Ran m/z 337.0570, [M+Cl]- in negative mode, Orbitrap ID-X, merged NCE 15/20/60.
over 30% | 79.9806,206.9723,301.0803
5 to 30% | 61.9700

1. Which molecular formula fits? C11H18N4O2S2
2. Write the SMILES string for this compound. NS(=O)(=O)CC1CCCN(c2nc(C3CC3)ns2)C1
